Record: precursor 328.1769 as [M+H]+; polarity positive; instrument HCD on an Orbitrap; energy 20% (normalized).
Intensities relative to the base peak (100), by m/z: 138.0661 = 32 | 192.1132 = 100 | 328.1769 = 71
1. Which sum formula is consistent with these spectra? C17H21N5O2
2. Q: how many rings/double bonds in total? 10
3. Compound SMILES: COc1cnc(N2CCC(COc3ccc(C4CC4)nn3)C2)nc1
